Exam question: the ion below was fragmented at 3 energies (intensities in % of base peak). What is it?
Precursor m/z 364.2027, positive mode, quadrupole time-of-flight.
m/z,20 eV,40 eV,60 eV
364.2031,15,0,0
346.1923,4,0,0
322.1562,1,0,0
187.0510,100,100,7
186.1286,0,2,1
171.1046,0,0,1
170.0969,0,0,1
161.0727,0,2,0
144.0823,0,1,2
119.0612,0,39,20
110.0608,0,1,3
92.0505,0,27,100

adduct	[M+H]+
fragments	187.0510 C10H7N2O2+; 119.0612 C7H7N2+
formula	C22H25N3O2
name	N-[2,6-bis(propan-2-yl)phenyl]-7-methyl-4-oxo-4H-pyrido[1,2-a]pyrimidine-3-carboxamide
smiles	Cc1ccc2ncc(C(=O)Nc3c(C(C)C)cccc3C(C)C)c(=O)n2c1
